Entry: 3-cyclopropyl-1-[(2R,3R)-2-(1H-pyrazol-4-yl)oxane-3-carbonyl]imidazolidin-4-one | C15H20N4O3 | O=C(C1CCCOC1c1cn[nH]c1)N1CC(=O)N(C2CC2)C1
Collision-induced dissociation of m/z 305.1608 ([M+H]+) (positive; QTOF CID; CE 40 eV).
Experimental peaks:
80.050, 26 C5H6N+
81.046, 100 C4H5N2+
93.058, 24 C6H7N+
107.061, 65 C6H7N2+
108.082, 28 C7H10N+
119.062, 29 C7H7N2+
120.069, 23 C7H8N2+
135.092, 94 C8H11N2+
